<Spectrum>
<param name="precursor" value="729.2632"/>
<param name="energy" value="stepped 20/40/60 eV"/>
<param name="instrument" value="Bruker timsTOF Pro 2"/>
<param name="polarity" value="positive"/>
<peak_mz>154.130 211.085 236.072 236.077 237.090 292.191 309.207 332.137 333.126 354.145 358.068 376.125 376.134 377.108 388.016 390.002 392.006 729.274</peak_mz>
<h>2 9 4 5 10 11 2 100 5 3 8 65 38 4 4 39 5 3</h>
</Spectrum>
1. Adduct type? [2M+Na]+
2. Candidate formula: C19H19N3O4
3. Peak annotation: 332.137 C18H19N3NaO2+; 211.085 C11H12N2NaO+
4. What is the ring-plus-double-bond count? 12
5. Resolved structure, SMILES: O=C(Nc1ccc(NC(=O)C2(C(=O)O)CCCC2)cn1)c1ccccc1
